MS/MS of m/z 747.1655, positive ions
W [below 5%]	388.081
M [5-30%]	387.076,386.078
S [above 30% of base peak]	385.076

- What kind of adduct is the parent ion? [2M+Na]+
- Neutral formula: C16H18N4O2S2
- Major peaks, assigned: 385.076 C16H18N4NaO2S2+
- Which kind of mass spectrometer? Bruker timsTOF Pro 2
- Which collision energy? 20 eV
- CCS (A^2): 254.4
